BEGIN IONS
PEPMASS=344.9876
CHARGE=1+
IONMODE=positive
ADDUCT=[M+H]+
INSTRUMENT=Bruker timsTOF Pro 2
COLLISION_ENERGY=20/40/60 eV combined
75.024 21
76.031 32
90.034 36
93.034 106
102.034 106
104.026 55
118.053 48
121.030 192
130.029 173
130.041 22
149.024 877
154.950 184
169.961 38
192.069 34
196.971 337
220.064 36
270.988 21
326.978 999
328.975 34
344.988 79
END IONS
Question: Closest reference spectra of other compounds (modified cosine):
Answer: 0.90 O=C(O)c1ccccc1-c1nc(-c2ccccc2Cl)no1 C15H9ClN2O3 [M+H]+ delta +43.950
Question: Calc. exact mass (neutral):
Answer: 343.9797
Question: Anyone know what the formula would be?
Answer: C15H9BrN2O3
Question: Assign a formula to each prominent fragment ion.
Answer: 326.978 C15H8BrN2O2+; 196.971 C7H6BrN2+; 154.950 C6H4Br+; 130.029 C8H4NO+; 121.030 C7H5O2+
Question: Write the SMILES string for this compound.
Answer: O=C(O)c1ccccc1-c1nc(-c2ccccc2Br)no1
